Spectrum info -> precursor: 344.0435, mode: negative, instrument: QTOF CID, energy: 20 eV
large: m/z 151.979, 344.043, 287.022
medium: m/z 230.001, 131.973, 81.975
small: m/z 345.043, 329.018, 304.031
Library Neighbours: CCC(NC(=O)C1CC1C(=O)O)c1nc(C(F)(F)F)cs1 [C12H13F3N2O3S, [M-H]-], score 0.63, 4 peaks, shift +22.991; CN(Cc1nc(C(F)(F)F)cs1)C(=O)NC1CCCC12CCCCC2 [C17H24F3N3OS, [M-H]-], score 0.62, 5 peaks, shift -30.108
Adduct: [M-H]-
Neutral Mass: 345.0507
Candidate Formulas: C12H10F3N5O2S (+0.1 ppm), C9H11F4N5O3S (-3.2 ppm), C11H18Cl2FN3O2S (+7.8 ppm), C11H12ClN5O6 (+9.2 ppm); 102 CHNOPSFCl formulas within 10 ppm
Formula: C12H10F3N5O2S
Fragments: 151.979 C4HF3NS-, 131.973 C4F2NS-, 81.975 C3NS-
Groups: imidazole; thiazole; pyrimidine; trifluoromethyl
Smiles: Cn1c(=O)c2c(ncn2Cc2nc(C(F)(F)F)cs2)n(C)c1=O
Name: 1,3-dimethyl-7-{[4-(trifluoromethyl)-1,3-thiazol-2-yl]methyl}-2,3,6,7-tetrahydro-1H-purine-2,6-dione
